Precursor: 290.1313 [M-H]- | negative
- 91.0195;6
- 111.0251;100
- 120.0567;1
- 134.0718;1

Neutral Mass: 291.1383
Formula: C15H18FN3O2
Precursor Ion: C15H17FN3O2-
Smiles: CCc1cc(C(=O)NCC(C)Oc2cccc(F)c2)[nH]n1
Instrument: Bruker timsTOF Pro 2
Collision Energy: 40 eV
Ccs: 176.0
